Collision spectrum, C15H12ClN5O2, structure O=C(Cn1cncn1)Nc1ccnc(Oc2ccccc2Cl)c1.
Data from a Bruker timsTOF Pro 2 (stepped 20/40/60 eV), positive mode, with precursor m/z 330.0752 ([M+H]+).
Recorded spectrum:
330.0758 : 100 C15H13ClN5O2+; 247.0276 : 8 C12H8ClN2O2+;
233.0484 : 57 C12H10ClN2O+; 222.0321 : 10;
221.0486 : 8 C11H10ClN2O+; 211.0507 : 3 C12H7N2O2+;
197.0716 : 12 C12H9N2O+; 185.0718 : 2 C11H9N2O+;
105.0451 : 12 C6H5N2+; 93.0450 : 2 C5H5N2+;
78.0343 : 4 C5H4N+
CCS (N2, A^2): 175.5
